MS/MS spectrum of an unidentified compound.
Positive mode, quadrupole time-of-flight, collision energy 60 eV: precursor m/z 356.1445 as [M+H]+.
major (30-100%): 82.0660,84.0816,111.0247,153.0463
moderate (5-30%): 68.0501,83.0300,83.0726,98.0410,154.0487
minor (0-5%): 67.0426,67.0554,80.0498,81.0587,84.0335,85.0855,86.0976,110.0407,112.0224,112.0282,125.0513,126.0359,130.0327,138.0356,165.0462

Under [M+H]+, neutral M equals 356.1445 - 1.0073 = 355.1372 Da.
Accurate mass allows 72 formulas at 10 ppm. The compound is C16H22FN3O3S (+1.8 ppm, 7 rings plus double bonds).
Explained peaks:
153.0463 C7H6FN2O+, loss of C9H17NO2S
84.0816 C5H10N+, loss of C11H13FN2O3S; tetrahydropyridinium (piperidine type)
82.0660 C5H8N+, loss of C11H15FN2O3S
80.0498 C5H6N+, loss of C11H17FN2O3S
68.0501 C4H6N+, loss of C12H17FN2O3S
67.0554 C5H7+, loss of C11H16FN3O3S
Here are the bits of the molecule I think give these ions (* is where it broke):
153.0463 *Nc1nc2cc(F)ccc2o1
84.0816 *C1CCN(*)CC1
82.0660 *C1CCN(*)CC1
80.0498 *C1CCN(*)CC1
The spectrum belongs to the C16H22FN3O3S compound CC(C)CS(=O)(=O)N1CCC(Nc2nc3cc(F)ccc3o2)CC1.
